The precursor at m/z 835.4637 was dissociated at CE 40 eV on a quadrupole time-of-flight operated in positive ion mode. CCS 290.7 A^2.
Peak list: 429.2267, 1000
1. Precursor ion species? [2M+Na]+
2. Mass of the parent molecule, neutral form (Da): 406.2369
3. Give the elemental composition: C24H30N4O2
